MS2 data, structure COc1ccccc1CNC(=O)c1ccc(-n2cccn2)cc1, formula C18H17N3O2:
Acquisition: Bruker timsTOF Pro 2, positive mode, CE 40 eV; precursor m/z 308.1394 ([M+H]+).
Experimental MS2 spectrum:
'91.055' '100' C7H7+
'93.071' '11' C7H9+
'116.050' '6' C8H6N+
'121.066' '49' C8H9O+
'142.053' '2' C9H6N2+
'143.061' '16' C9H7N2+
'171.056' '69' C10H7N2O+
